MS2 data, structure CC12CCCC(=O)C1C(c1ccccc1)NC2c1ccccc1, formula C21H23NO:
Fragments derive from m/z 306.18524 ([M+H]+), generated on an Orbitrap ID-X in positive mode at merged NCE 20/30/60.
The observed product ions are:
# ABUNDANT (>30%)
106.06476 [C7H8N+]; 306.18539 [C21H24NO+]; 91.05386 [C7H7+]; 105.06951 [C8H9+]; 201.12745 [C14H17O+]
# LESS ABUNDANT (5-30%)
288.17534 [C21H22N+]; 183.11675 [C14H15+]; 79.05388 [C6H7+]
